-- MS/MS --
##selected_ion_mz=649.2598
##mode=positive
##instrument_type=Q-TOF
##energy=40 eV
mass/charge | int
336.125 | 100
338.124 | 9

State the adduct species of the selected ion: [2M+Na]+. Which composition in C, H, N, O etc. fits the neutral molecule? C15H23NO4S.
